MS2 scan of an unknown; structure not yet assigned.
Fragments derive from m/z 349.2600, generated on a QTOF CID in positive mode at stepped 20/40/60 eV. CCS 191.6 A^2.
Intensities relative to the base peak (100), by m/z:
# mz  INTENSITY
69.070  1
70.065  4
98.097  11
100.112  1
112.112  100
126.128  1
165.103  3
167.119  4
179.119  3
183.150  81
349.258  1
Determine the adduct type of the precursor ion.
[M+H]+
Uncharged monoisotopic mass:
348.2525
Can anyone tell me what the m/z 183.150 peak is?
C10H19N2O+
Candidate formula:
C19H32N4O2
Equivalents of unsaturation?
6
What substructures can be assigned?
amide; secondary amine; piperidine; pyrazole
Any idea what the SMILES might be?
C1CN(C(=O)C(C)NCC2CCOC2c2cnn(CC)c2)CCC1C
What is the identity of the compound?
2-({[2-(1-ethyl-1H-pyrazol-4-yl)oxolan-3-yl]methyl}amino)-1-(4-methylpiperidin-1-yl)propan-1-one
